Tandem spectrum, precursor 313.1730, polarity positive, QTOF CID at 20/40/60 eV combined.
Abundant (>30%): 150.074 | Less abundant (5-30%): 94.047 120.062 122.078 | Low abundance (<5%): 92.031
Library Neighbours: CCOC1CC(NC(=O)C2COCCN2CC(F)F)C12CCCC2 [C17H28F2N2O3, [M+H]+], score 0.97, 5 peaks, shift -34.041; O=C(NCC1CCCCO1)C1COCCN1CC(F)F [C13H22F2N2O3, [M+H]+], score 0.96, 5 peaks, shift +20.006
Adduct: [M+H]+
Formula: C16H22F2N2O2
Groups: amide, tertiary amine, benzene ring, morpholine
Smiles: CCc1cc(NC(=O)C2COCCN2CC(F)F)ccc1C
